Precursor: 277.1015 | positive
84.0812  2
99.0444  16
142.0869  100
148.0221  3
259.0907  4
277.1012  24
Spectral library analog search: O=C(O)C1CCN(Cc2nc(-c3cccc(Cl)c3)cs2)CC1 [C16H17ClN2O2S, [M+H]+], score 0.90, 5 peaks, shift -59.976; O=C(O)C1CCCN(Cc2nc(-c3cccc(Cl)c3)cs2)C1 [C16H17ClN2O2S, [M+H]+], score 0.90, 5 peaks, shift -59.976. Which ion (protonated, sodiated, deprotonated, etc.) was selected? [M+H]+. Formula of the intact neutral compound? C14H16N2O2S. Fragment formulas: 259.0907 C14H15N2OS+; 142.0869 C7H12NO2+; 99.0444 C5H7O2+. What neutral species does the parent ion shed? H2O (water) to 259.0907. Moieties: carboxylic acid; tertiary amine; benzene ring; piperidine; thiazole. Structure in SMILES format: O=C(O)C1CCCN(Cc2nc3ccccc3s2)C1. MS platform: Bruker timsTOF Pro 2. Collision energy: 20/40/60 eV combined. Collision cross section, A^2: 160.1.
